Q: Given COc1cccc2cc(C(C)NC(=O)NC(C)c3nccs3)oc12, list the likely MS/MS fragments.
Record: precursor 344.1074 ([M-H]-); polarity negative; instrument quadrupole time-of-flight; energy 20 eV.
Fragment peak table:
175.064[17] C10H9NO2-,190.087[100] C11H12NO2-,208.055[25],232.085[12],267.111[3],301.102[4],344.107[7] C17H18N3O3S-
Ion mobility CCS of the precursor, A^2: 184.9
